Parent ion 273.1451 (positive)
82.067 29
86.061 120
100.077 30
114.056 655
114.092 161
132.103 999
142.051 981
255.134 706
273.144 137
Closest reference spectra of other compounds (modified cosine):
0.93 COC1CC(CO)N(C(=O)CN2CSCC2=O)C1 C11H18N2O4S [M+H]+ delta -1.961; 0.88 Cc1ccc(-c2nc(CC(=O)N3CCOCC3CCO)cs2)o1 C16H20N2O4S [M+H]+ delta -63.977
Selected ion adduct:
[M+H]+
Molecular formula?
C12H20N2O5
Assigned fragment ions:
255.134 C12H19N2O4+, 142.051 C6H8NO3+, 132.103 C6H14NO2+, 114.092 C6H12NO+, 114.056 C5H8NO2+
Can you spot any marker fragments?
100.077 = methylene-morpholinium
Output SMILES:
COC1CC(CO)N(C(=O)CN2CCOCC2=O)C1
Known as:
4-{2-[(2S,4R)-2-(hydroxymethyl)-4-methoxypyrrolidin-1-yl]-2-oxoethyl}morpholin-3-one
Which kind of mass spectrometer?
Bruker timsTOF Pro 2
CE:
20 eV
CCS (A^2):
158.2
